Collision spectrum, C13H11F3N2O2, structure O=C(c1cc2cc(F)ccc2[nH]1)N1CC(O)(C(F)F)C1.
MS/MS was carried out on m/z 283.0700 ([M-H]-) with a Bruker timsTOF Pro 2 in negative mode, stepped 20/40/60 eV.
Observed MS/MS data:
strong (>30%): 134.0414 158.0415 172.0574 199.0682 215.0627 243.0582 263.0642
medium (5-30%): 133.0332 138.0345 159.0389 171.0487 172.0446 183.0372 186.0363 231.0568 283.0694
CCS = 154.9
